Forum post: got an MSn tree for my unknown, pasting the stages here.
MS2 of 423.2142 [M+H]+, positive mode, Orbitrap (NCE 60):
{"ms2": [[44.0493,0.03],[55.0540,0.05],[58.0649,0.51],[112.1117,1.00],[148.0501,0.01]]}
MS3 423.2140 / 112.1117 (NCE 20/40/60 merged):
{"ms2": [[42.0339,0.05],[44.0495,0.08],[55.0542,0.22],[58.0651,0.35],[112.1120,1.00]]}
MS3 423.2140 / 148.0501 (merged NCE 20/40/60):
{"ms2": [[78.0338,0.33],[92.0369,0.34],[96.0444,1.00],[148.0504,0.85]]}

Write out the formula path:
C22H27N6O3+, minus C15H13N5O3 gives C7H14N+
C22H27N6O3+, minus C15H21N3O2 gives C7H6N3O+
Candidate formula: C22H26N6O3
Molecular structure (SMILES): O=C(CN1CCCCCC1)Nc1ccc(NC(=O)Cn2nc3ccccn3c2=O)cc1
